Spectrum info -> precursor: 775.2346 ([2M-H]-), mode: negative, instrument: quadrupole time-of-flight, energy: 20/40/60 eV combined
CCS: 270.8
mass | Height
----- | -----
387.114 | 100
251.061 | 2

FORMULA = C18H20N4O4S
SMILES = COc1ccc(C2CN(c3nc4cc(S(N)(=O)=O)ccc4[nH]3)CCO2)cc1
